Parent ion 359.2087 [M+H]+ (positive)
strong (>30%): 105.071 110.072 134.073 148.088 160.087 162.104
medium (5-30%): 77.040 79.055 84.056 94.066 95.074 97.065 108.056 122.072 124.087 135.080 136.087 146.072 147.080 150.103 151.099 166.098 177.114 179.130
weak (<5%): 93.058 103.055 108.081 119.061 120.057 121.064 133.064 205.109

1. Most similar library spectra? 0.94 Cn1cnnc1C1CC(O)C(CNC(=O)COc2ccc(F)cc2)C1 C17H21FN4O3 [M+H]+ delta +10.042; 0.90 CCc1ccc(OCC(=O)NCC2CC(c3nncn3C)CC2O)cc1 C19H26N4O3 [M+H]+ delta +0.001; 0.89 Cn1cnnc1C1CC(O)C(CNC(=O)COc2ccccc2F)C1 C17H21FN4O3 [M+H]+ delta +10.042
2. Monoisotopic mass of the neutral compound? 358.2005
3. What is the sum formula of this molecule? C19H26N4O3
4. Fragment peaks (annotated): 162.104 C9H12N3+, 148.088 C8H10N3+, 110.072 C5H8N3+
5. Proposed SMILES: Cc1cccc(C)c1OCC(=O)NCC1CC(c2nncn2C)CC1O
6. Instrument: Bruker timsTOF Pro 2
7. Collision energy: 60 eV
8. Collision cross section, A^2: 193.4
